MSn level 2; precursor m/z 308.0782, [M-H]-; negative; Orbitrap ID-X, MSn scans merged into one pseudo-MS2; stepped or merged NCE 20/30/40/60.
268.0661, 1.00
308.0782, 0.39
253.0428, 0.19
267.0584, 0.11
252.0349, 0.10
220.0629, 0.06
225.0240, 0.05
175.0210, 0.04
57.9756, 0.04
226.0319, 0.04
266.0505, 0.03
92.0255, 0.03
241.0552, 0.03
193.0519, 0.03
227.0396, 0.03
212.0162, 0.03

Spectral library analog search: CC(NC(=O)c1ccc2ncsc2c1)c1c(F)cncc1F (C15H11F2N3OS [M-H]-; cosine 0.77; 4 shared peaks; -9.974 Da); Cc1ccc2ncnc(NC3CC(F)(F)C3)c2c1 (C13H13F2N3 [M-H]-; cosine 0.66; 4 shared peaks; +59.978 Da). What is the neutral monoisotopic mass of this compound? 309.0860. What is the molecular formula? C13H13F2N5S. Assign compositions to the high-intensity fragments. 268.0661 C13H10N5S-, 253.0428 C12H7N5S-, 252.0349 C12H6N5S-, 226.0319 C11H6N4S-, 225.0240 C11H5N4S-. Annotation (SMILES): CCc1cc2c(Nc3cnn(C)c3C(F)F)ncnc2s1.
